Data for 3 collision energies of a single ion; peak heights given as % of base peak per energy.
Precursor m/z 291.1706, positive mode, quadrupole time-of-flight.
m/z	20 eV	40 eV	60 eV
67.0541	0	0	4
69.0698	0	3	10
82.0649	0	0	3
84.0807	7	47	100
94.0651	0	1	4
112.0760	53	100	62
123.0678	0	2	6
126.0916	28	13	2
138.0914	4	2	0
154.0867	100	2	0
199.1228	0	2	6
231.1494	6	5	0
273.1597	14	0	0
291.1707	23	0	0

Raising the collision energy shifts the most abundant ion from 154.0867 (C8H12NO2+) to 84.0807 (C5H10N+).
Q: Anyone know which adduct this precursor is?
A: [M+H]+
Q: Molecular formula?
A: C16H22N2O3
Q: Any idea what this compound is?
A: 1-acetyl-N-(2-methoxy-5-methylphenyl)piperidine-3-carboxamide
Q: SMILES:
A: C1C(C(=O)Nc2cc(C)ccc2OC)CCCN1C(C)=O
